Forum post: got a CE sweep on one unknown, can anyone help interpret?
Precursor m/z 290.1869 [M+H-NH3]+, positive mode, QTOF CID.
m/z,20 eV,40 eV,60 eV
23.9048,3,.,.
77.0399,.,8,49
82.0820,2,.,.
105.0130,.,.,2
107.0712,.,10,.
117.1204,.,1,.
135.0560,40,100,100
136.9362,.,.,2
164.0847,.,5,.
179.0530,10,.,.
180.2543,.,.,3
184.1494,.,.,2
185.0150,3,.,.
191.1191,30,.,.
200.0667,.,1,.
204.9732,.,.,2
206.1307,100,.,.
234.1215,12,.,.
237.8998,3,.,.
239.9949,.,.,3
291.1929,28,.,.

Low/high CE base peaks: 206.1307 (C11H16N3O+) / 135.0560 (C7H7N2O+).
1. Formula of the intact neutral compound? C16H26N4O2
2. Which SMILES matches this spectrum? n1(C(C)(C)C)nc(C(=O)N(CC(N)=O)C(C)C)cc1C1CC1
